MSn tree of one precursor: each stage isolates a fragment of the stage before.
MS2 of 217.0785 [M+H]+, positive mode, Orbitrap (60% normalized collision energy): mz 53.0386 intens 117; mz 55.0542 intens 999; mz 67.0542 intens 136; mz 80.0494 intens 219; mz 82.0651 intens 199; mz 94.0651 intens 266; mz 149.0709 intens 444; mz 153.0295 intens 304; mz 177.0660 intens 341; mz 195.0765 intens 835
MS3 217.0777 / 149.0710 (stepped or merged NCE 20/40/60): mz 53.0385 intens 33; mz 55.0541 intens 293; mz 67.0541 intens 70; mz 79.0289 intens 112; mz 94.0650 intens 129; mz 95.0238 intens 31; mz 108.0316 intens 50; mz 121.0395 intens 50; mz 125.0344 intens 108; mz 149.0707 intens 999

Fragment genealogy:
C9H11F2N2O2+, minus CH2F2O gives C8H9N2O+
{"formula": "C9H10F2N2O2", "smiles": "O=C(O)c1c(C(F)F)nc2n1CCCC2"}
